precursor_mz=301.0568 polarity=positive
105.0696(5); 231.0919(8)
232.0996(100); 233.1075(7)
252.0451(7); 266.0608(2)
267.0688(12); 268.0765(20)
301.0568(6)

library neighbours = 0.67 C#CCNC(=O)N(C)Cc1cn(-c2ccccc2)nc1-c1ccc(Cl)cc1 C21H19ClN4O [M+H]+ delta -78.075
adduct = [M+H]+
neutral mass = 300.0488
candidate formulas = C13H8N4O5 (+0.2 ppm), C12H14FN2O2PS (-0.8 ppm), C13H14ClFN2OS (-1.4 ppm), C16H13ClN2S (+2.4 ppm), C8H8F4N4O4 (+4.5 ppm); 30 CHNOPSFCl formulas within 5 ppm
formula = C16H13ClN2S
smiles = Clc1ccc2c(c1)C(c1ccccc1C)=NCC(=S)N2
instrument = Orbitrap ID-X
collision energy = 45% (normalized)
